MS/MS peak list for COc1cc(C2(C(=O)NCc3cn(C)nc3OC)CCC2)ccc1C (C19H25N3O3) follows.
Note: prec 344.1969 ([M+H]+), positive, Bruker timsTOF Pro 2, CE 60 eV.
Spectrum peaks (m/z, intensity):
> 125.0712, 100
> 113.0713, 72
> 98.0478, 47
> 147.0805, 20
> 68.0493, 13
> 97.0766, 13
> 82.0414, 7
